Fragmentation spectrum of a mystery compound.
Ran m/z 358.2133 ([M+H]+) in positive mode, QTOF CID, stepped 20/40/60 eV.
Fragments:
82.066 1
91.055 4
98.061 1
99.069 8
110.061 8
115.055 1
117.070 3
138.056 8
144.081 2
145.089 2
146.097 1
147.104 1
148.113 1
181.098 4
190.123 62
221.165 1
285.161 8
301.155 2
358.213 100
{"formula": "C20H27N3O3", "smiles": "Cc1noc(C)c1CC(=O)N(C)CC1OCCN(C)C1c1ccccc1", "name": "2-(3,5-dimethyl-1,2-oxazol-4-yl)-N-methyl-N-{[(2S,3S)-4-methyl-3-phenylmorpholin-2-yl]methyl}acetamide"}
